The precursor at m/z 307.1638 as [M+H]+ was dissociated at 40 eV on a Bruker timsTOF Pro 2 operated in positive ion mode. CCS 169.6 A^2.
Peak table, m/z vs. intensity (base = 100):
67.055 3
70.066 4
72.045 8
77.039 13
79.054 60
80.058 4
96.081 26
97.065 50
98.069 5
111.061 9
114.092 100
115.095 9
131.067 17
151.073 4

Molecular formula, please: C14H21F3N2O2
Any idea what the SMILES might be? O=C(NC1CCCC(C(F)(F)F)C1)NC1CC2CCC1O2
Which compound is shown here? 3-{7-oxabicyclo[2.2.1]heptan-2-yl}-1-[3-(trifluoromethyl)cyclohexyl]urea
